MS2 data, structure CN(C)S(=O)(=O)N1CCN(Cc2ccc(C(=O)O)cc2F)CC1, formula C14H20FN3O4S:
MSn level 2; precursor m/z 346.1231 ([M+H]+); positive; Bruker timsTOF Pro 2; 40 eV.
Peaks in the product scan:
153.0352 100 C8H6FO2+
125.0400 24 C7H6FO+
194.0617 16 C10H9FNO2+
196.0769 10 C10H11FNO2+
237.1038 7 C12H14FN2O2+
208.0775 3 C11H11FNO2+
235.0889 2
CCS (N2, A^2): 177.7
